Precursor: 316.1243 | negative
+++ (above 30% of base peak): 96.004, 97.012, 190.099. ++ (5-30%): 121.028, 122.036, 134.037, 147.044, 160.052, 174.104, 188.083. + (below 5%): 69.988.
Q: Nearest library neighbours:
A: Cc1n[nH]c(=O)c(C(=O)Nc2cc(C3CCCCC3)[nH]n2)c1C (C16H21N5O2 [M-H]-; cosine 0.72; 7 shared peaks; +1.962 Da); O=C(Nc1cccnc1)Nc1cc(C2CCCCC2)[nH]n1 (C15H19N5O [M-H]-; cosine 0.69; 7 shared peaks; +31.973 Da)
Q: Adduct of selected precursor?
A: [M-H]-
Q: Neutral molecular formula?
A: C15H19N5OS
Q: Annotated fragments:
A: 190.099 C10H12N3O-, 147.044 C7H5N3O-, 121.028 C5H3N3O-
Q: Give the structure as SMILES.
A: O=C(Nc1cc(C2CCCCC2)[nH]n1)c1snnc1C1CC1
Q: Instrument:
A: Bruker timsTOF Pro 2
Q: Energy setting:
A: 60 eV
Q: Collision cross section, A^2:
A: 183.7
